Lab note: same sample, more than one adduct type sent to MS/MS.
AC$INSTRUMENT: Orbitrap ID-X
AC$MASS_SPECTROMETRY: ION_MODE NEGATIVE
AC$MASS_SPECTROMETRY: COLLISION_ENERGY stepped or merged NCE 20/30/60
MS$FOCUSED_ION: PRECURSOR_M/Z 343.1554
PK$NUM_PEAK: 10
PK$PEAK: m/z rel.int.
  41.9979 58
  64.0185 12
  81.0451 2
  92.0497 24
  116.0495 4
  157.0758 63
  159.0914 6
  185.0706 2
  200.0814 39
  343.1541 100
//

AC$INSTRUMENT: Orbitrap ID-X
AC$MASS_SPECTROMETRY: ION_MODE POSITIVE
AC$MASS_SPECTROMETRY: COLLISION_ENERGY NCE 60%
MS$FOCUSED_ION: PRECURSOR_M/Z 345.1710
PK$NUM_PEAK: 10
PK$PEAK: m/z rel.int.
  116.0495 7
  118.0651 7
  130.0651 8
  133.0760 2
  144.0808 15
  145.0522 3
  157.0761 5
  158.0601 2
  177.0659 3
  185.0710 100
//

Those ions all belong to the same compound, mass 344.1627 from 343.1554 as [M-H]-, 344.1637 from 345.1710 as [M+H]+.
Formula	C21H20N4O
Fragments	from the [M-H]- precursor, 200.0814 C11H10N3O-; 159.0914 C10H11N2-; 157.0758 C10H9N2-; 64.0185 C4H2N-; 41.9979 CNO-
Smiles	Cc1cnn(-c2ccccc2)c1C(=O)NCCc1c[nH]c2ccccc12
